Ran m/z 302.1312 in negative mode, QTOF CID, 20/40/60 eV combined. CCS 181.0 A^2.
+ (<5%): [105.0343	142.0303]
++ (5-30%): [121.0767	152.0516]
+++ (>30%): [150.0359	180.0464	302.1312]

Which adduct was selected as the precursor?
[M-H]-
Which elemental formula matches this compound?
C16H18FN3O2
Assign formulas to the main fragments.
180.0464 C9H7FNO2-; 152.0516 C8H7FNO-; 150.0359 C8H5FNO-
Can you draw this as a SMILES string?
Cn1nc(C2CC2)cc1C(=O)NCc1ccc(CO)c(F)c1
What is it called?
3-cyclopropyl-N-{[3-fluoro-4-(hydroxymethyl)phenyl]methyl}-1-methyl-1H-pyrazole-5-carboxamide
